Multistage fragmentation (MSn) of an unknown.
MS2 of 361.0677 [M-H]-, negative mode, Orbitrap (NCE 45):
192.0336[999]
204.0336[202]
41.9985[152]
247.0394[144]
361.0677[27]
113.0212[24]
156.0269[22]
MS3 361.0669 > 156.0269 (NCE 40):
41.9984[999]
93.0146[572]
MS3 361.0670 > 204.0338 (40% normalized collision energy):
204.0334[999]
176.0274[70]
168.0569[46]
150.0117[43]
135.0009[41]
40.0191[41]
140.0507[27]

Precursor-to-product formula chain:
C17H12ClF2N4O- -(C10H8ClN3)-> C7H4F2NO-
C17H12ClF2N4O- -(C7H5F2NO)-> C10H7ClN3-
FORMULA: C17H13ClF2N4O
SMILES: C(Cc1nc(-c2ccc(Cl)cc2)n[nH]1)NC(=O)c1cc(F)cc(F)c1
